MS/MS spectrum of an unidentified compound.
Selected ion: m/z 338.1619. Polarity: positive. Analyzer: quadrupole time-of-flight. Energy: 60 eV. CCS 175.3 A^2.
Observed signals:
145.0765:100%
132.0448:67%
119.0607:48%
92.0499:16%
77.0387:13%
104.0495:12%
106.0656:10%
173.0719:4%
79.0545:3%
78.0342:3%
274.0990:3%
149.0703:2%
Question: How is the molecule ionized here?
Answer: [M+H]+
Question: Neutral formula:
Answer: C18H19N5O2
Question: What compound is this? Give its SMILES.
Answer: Cc1cccn2cc(CC(=O)NCc3cccc(NC(N)=O)c3)nc12
